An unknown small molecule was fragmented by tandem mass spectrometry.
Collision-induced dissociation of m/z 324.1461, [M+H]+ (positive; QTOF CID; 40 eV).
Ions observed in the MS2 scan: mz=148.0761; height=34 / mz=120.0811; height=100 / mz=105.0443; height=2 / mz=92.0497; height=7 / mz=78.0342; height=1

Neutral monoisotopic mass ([M+H]+): 324.1461 - 1.0073 = 323.1388 Da
Of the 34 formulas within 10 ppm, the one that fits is C17H17N5O2 (+1.9 ppm, RDBE 12).
Proposed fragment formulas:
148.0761 C9H10NO+, loss of C8H8N4O
120.0811 C8H10N+, loss of C9H8N4O2
92.0497 C6H6N+, loss of C11H12N4O2
Substructure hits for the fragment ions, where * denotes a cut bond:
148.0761 *C(=O)CCCc1ccccn1
120.0811 *CCCc1ccccn1
92.0497 *Cc1ccccn1
The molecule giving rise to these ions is O=C(CCCc1ccccn1)NCc1nc(-c2ccccn2)no1 (C17H17N5O2).
